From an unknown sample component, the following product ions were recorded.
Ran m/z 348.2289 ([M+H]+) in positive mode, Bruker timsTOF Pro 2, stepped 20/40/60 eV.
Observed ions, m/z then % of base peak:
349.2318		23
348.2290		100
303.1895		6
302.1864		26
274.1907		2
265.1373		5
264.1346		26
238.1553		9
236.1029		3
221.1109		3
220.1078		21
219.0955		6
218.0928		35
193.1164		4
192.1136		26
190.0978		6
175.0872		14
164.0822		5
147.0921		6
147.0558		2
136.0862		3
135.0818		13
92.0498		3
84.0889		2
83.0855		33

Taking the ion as [M+H]+, the neutral mass is 348.2289 - 1.0073 = 347.2216 Da.
Candidate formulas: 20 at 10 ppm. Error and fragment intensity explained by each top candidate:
C19H29N3O3 +2.1 ppm, 59%
C9H27F2N9O3 +3.3 ppm, 54%
C14H30ClN7O +4.6 ppm, 55%
Of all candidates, C19H29N3O3 explains the product ions best (+2.1 ppm, RDBE 7).
Going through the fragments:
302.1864 C17H24N3O2+, loss of ethanol (C2H6O)
264.1346 C13H18N3O3+, loss of C6H12
220.1078 C11H14N3O2+, loss of C8H16O
218.0928 C11H12N3O2+, loss of C8H18O
192.1136 C10H14N3O+, loss of C9H16O2
175.0872 C10H11N2O+, loss of C9H19NO2
83.0855 C6H11+, loss of C13H19N3O3
Possible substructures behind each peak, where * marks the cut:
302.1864 *C(=O)c1[nH]c(C2CCN(C(=O)C(C)(C)C(=C)C)CC2)nc1C
264.1346 *C(=O)N1CCC(c2nc(C)c(C(=O)OCC)[nH]2)CC1
218.0928 *C(=O)c1[nH]c(C2CCN(C(*)=O)CC2)nc1C
83.0855 *C(C)(C)C(=C)C
We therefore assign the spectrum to C=C(C)C(C)(C)C(=O)N1CCC(c2nc(C)c(C(=O)OCC)[nH]2)CC1, a compound of formula C19H29N3O3.
